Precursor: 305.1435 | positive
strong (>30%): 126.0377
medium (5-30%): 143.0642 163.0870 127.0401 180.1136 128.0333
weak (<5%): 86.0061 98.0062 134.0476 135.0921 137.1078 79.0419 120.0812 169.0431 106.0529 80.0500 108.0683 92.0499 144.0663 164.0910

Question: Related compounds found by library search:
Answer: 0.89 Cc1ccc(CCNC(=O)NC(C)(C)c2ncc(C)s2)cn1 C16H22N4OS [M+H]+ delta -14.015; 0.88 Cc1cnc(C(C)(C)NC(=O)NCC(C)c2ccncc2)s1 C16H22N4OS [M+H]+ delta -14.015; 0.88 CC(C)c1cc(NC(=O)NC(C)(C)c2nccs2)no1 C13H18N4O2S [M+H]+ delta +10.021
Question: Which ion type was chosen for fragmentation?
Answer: [M+H]+
Question: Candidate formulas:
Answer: C15H26ClO2P (+1.1 ppm), C15H20N4OS (+1.5 ppm), C14H22ClFN2O2 (+2.8 ppm), C7H16F4N8O (-6.9 ppm), C9H20ClF3N6 (-9.2 ppm); 31 CHNOPSFCl formulas within 10 ppm
Question: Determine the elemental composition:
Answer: C15H20N4OS
Question: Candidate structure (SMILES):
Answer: CCC(NC(=O)NC(C)(C)c1nccs1)c1ccncc1
Question: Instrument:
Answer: Bruker timsTOF Pro 2
Question: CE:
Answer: 20/40/60 eV combined
Question: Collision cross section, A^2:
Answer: 169.5
